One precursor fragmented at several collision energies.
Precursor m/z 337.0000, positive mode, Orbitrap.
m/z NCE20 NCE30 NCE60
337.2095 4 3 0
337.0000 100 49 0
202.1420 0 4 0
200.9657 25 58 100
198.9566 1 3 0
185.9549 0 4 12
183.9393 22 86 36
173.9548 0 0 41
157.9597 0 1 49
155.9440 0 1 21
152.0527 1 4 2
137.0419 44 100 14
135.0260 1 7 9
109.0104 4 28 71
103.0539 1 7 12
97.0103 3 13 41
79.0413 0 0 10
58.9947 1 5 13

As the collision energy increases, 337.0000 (C14H14BrN2OS+) gives way to 200.9657 (C6H6BrN2O+) as the dominant ion.
How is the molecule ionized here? [M+H]+. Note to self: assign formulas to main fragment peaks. 200.9657 C6H6BrN2O+, 185.9549 C6H5BrNO+, 183.9393 C6H3BrNO+, 157.9597 C5H5BrN+, 155.9440 C5H3BrN+, 137.0419 C8H9S+, 109.0104 C6H5S+, 97.0103 C5H5S+. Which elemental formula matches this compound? C14H13BrN2OS. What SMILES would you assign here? O=C(NCC1(c2ccsc2)CC1)c1cncc(Br)c1.
